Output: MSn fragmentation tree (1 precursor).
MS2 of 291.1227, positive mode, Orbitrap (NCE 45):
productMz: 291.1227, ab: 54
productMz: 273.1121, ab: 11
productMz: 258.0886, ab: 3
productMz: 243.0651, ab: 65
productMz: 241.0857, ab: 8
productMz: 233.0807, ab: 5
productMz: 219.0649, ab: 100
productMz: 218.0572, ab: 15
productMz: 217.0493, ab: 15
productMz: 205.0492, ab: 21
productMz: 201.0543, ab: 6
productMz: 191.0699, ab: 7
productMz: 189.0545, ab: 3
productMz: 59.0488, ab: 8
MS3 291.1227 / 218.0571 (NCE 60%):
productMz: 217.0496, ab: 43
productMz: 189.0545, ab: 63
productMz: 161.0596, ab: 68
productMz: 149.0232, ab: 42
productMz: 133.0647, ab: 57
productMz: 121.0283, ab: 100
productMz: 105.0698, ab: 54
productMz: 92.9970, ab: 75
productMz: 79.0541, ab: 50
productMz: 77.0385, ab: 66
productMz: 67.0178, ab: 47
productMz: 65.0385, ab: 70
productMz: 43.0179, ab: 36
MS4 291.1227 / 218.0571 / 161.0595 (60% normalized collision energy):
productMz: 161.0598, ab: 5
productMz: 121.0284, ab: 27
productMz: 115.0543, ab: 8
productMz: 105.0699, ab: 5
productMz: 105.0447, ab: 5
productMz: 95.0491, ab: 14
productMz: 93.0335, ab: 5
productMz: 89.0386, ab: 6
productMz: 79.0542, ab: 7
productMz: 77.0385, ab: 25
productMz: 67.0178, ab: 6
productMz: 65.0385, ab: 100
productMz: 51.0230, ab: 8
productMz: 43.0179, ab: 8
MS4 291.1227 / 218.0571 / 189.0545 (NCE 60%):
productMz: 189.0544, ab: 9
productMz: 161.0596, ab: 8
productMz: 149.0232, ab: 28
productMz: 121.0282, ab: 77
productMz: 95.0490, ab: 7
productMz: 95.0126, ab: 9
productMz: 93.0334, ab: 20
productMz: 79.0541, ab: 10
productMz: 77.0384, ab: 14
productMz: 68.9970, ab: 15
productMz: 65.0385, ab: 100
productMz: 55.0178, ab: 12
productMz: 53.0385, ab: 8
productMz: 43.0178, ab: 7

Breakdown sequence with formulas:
C16H19O5+, minus C4H9O gives C12H10O4+, minus C2HO2 gives C10H9O2+
C16H19O5+, minus C4H9O gives C12H10O4+, minus CHO gives C11H9O3+
- Which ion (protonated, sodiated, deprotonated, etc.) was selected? [M+H]+
- Based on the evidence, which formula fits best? C16H18O5
- Class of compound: Organoheterocyclic compounds > Benzopyrans
- SMILES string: COc1c2c(cc3oc(C)cc(=O)c13)OC(C(C)(C)O)C2
- What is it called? 5-O-Methylvisamminol
- Detected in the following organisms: Saposhnikovia divaricata
